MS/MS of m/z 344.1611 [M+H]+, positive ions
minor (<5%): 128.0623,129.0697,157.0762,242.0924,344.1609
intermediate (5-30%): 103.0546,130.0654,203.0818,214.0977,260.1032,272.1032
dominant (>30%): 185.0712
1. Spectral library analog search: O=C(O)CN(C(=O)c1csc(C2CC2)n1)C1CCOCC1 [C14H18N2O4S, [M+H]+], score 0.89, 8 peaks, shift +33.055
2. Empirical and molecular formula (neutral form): C18H21N3O4
3. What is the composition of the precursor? C18H22N3O4+
4. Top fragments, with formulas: 272.1032 C14H14N3O3+; 260.1032 C13H14N3O3+; 185.0712 C11H9N2O+
5. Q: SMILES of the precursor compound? Cc1ccc(-c2cc(C(=O)N(CC(=O)O)C3CCOCC3)[nH]n2)cc1
6. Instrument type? Bruker timsTOF Pro 2
7. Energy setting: 20/40/60 eV combined
8. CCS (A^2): 276.6
